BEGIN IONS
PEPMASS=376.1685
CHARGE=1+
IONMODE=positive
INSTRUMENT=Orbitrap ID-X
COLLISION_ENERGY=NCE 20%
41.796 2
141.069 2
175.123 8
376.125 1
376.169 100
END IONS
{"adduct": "[M+H]+", "formula": "C19H25N3O3S", "precursor_ion": "C19H26N3O3S+", "fragments": "175.123 C11H15N2+", "smiles": "CCOc1ccccc1S(=O)(=O)NCC1CCN(c2ccccn2)CC1"}
